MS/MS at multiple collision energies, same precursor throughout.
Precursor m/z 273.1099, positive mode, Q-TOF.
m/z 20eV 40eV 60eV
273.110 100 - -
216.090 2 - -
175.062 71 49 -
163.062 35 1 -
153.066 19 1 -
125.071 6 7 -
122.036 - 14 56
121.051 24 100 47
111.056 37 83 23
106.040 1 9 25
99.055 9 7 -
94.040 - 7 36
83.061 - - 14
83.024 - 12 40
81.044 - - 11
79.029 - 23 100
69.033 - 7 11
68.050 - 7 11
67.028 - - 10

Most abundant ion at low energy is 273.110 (C12H13N6O2+); at high energy it is 79.029 (C4H3N2+).
ADDUCT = [M+H]+
FRAGMENTS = 175.062 C8H7N4O+; 163.062 C7H7N4O+; 121.051 C5H5N4+; 111.056 C5H7N2O+; 83.061 C4H7N2+; 83.024 C3H3N2O+; 81.044 C4H5N2+; 79.029 C4H3N2+
FORMULA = C12H12N6O2
SMILES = Cc1noc(CCCc2nc(-c3cnccn3)no2)n1
